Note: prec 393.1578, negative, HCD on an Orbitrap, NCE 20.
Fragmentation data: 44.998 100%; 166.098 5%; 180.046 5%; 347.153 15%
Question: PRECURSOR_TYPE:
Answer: [M+HCOO]-
Question: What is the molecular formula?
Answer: C17H21FN4O3
Question: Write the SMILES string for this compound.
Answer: c1cc(CO)c(F)cc1CNC(=O)N1CCOC(c2cnn(C)c2)C1
